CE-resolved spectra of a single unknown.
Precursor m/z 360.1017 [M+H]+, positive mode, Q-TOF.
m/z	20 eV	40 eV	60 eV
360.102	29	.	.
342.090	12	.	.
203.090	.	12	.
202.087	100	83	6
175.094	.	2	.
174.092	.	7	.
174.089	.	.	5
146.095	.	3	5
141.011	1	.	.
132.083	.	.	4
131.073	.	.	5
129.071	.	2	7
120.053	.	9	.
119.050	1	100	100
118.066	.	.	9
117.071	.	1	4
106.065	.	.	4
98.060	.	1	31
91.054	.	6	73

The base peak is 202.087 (C12H12NO2+) when the collision energy is low and 119.050 (C8H7O+) when it is high.
{"fragments": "342.090 C17H16N3O3S+; 202.087 C12H12NO2+; 119.050 C8H7O+; 98.060 C5H8NO+; 91.054 C7H7+", "formula": "C17H17N3O4S", "name": "2-[({3-[(2-oxopyrrolidin-1-yl)methyl]phenyl}formamido)methyl]-1,3-thiazole-4-carboxylic acid", "smiles": "O=C(NCc1nc(C(=O)O)cs1)c1cccc(CN2CCCC2=O)c1"}
